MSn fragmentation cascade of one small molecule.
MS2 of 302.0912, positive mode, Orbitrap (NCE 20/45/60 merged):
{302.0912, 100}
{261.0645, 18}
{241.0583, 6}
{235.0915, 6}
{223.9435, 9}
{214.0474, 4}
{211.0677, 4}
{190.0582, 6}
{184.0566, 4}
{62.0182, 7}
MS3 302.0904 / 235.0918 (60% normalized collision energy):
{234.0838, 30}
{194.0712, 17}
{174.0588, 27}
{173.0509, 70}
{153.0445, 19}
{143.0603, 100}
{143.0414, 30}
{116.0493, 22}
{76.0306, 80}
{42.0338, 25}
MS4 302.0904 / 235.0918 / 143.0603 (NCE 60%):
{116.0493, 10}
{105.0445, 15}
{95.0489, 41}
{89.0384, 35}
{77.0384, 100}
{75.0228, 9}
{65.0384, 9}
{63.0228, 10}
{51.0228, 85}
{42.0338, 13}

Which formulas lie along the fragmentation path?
C13H12F4N3O+, minus CHF2O gives C12H11F2N3+
adduct	[M+H]+
formula	C13H11F4N3O
smiles	Cc1nc(Nc2ccc(OC(F)F)cc2)cc(C(F)F)n1
